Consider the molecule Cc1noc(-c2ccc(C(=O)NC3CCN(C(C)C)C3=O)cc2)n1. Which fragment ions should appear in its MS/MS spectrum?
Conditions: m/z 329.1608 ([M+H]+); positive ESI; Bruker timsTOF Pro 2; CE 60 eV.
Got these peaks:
74.0157=7 (C6H2+)
75.0235=30 (C6H3+)
76.0313=3 (C6H4+)
84.0447=13 (C4H6NO+)
90.0342=25 (C6H4N+)
102.0343=3 (C7H4N+)
103.0185=100 (C7H3O+)
104.0259=38
118.0295=7 (C7H4NO+)
130.0298=3 (C8H4NO+)
131.0611=4 (C8H7N2+)
132.0218=3
159.0562=25 (C9H7N2O+)
187.0512=7 (C10H7N2O2+)
